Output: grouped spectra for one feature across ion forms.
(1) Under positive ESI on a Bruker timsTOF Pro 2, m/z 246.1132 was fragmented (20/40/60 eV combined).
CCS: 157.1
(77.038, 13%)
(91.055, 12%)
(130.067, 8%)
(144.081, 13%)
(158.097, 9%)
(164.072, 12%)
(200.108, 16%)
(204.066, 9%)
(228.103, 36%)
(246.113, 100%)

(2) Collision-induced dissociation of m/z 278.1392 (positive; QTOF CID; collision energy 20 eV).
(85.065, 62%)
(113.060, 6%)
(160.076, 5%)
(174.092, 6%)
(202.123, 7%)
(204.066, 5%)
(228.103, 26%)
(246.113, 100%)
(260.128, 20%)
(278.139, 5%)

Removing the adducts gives 277.1321 from 246.1132 as [M+H-CH3OH]+; 277.1319 from 278.1392 as [M+H]+.
formula: C15H19NO4
fragments: from the [M+H]+ precursor, 260.128 C15H18NO3+; 246.113 C14H16NO3+; 228.103 C14H14NO2+; 202.123 C13H16NO+; 85.065 C5H9O+
name: 5-(1-methoxycyclobutaneamido)-2,4-dimethylbenzoic acid
smiles: N(C(=O)C1(OC)CCC1)c1cc(C(=O)O)c(C)cc1C
